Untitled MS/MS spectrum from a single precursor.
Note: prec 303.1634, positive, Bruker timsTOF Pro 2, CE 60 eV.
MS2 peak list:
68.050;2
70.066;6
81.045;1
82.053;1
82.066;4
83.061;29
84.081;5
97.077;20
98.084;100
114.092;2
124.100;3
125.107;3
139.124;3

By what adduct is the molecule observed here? [M+H]+
Provide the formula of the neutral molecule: C13H20F2N4O2
Substructures: carboxylic acid; tertiary amine; piperazine; imidazole
Structural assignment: CCC(C(=O)O)N1CCN(Cc2nccn2C(F)F)CC1
